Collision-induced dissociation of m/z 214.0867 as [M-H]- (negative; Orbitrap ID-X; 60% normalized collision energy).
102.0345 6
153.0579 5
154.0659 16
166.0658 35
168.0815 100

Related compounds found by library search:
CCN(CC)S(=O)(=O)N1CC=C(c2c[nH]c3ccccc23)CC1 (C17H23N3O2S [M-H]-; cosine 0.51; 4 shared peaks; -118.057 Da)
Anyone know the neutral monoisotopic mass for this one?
215.0946
Give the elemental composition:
C13H13NO2
PRECURSOR_FORMULA:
C13H12NO2-
For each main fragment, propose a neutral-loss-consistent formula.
168.0815 C12H10N-, 166.0658 C12H8N-, 154.0659 C11H8N-, 153.0579 C11H7N-, 102.0345 C7H4N-
Groups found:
carboxylic acid, nitrile, benzene ring
Proposed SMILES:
C1(C(=O)O)(c2cccc(C#N)c2)CC1(C)C
